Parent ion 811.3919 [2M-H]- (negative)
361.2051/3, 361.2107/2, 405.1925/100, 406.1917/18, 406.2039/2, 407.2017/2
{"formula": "C23H26N4O3", "groups": "carboxylic acid; amide; tertiary amine; benzene ring; piperidine; pyrazole", "smiles": "c1(C(=O)O)n[nH]c2ccc(C(=O)N3CCC(CN(C)Cc4ccccc4)CC3)cc12", "name": "5-(4-{[benzyl(methyl)amino]methyl}piperidine-1-carbonyl)-1H-indazole-3-carboxylic acid", "instrument": "Bruker timsTOF Pro 2", "collision_energy": "20 eV", "ccs": "291.2"}
